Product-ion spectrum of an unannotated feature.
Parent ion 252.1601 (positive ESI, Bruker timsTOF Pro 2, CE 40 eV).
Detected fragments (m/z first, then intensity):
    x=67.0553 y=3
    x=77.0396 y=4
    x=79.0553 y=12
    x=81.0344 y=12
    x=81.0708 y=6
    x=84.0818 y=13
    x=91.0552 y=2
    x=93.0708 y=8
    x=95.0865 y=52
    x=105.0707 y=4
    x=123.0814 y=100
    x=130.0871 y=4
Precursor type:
[M+H]+
Monoisotopic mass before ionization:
251.1521
The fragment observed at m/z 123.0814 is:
C8H11O+
Assigned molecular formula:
C14H21NO3
Present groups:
carboxylic acid; amide; piperidine
Substance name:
1-(2-cyclohexylideneacetyl)piperidine-2-carboxylic acid
What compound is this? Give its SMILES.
OC(=O)C1CCCCN1C(=O)C=C1CCCCC1
